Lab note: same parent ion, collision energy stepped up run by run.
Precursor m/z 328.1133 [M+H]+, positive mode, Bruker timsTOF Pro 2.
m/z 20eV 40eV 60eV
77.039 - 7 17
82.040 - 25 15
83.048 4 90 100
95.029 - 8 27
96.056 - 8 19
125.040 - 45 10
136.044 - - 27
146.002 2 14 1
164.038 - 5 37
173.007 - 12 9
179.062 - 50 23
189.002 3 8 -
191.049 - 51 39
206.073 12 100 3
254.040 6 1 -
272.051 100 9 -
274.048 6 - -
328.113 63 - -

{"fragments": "272.051 C10H11FN3O3S+; 173.007 C7H6FO2S+; 146.002 C3H4N3O2S+; 125.040 C7H6FO+; 96.056 C4H6N3+; 95.029 C6H4F+; 82.040 C3H4N3+; 77.039 C6H5+", "formula": "C14H18FN3O3S", "smiles": "c1cc(F)c(OC)cc1S(=O)(=O)Nc1ccnn1CC(C)C"}
